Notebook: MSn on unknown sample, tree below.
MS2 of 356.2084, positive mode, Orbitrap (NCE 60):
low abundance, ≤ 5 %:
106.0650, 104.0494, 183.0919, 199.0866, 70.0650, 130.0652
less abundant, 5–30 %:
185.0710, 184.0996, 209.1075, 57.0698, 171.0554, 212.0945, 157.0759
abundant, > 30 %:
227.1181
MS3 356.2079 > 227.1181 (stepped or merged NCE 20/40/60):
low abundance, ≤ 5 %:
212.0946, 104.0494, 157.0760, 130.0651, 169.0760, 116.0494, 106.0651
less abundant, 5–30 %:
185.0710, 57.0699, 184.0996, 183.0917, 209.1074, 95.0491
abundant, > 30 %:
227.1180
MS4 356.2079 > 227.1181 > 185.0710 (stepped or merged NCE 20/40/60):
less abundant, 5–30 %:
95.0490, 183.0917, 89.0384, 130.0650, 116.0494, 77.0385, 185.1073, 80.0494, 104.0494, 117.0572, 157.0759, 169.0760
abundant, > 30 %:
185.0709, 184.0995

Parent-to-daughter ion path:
C19H26N5O2+ -(C5H11N3O)-> C14H15N2O+ -(C3H6)-> C11H9N2O+
adduct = [M+H]+
formula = C19H25N5O2
smiles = c1(C(=O)NC2CCN(C(N)=O)C2)cn(-c2ccccc2)nc1C(C)(C)C
